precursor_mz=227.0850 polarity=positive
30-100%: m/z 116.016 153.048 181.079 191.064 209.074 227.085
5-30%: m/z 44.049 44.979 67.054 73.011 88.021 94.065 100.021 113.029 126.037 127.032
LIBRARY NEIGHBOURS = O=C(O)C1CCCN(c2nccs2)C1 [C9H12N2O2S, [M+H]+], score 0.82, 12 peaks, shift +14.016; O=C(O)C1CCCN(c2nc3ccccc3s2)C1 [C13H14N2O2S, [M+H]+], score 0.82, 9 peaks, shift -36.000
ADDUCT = [M+H]+
CANDIDATE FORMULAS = C10H14N2O2S (+0.6 ppm), C8H8F2N6 (-0.6 ppm), C18H10 (-2.3 ppm), C8H16FO4P (+3.1 ppm), C5H15ClN6S (+4.3 ppm); 8 CHNOPSFCl formulas within 5 ppm
FORMULA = C10H14N2O2S
FRAGMENTS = 209.074 C10H13N2OS+, 181.079 C9H13N2S+, 153.048 C7H9N2S+
SMILES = Cc1csc(N2CCCC(C(=O)O)C2)n1
INSTRUMENT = Orbitrap ID-X, MSn scans merged into one pseudo-MS2
COLLISION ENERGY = NCE 20/40/45/60 merged
